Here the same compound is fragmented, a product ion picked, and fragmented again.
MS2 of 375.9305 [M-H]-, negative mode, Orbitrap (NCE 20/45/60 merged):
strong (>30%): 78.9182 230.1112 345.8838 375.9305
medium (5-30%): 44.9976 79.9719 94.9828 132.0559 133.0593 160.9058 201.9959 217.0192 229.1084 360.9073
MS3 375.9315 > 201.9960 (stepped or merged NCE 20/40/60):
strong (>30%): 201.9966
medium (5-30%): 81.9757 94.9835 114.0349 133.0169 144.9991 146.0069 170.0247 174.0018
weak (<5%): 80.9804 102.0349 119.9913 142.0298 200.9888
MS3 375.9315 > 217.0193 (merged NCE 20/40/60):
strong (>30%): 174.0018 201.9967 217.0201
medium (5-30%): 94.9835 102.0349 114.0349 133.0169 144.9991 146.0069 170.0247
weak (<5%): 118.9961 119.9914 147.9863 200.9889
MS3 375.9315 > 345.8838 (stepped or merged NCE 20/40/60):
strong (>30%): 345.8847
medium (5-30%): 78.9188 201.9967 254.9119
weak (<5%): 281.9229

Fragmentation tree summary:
C12H11BrNO4S2- -(C2H6)-> C10H5BrNO4S2-
1. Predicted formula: C12H12BrNO4S2
2. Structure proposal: COc1ccc(OC)c(NS(=O)(=O)c2ccc(Br)s2)c1
